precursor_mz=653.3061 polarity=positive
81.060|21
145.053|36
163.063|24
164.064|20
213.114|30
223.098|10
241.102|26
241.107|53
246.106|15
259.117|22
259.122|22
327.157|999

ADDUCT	[2M+H]+
FORMULA	C16H18N6O2
SMILES	O=C(NC1CC(Cn2ccnc2)CC1O)c1ccn2ccnc2n1
NAME	rac-N-[(1R,2R)-2-hydroxy-4-[(1H-imidazol-1-yl)methyl]cyclopentyl]imidazo[1,2-a]pyrimidine-7-carboxamide
INSTRUMENT	Bruker timsTOF Pro 2
COLLISION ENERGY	20/40/60 eV combined
CCS	241.2
